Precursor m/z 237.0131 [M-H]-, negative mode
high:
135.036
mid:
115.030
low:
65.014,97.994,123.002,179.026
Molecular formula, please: C10H7FN2O2S. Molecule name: 2-fluoro-4-[(1,3-thiazol-2-yl)amino]benzoic acid. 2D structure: O=C(O)c1ccc(Nc2nccs2)cc1F. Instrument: Orbitrap ID-X. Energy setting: NCE 60.
